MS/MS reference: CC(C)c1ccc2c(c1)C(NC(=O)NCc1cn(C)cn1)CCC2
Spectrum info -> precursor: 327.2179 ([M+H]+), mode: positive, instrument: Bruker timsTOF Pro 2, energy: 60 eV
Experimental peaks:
68.050	3	C4H6N+
91.055	21	C7H7+
95.061	100	C5H7N2+
115.055	2	C9H7+
116.062	5	C9H8+
129.071	7	C10H9+
131.086	33	C10H11+
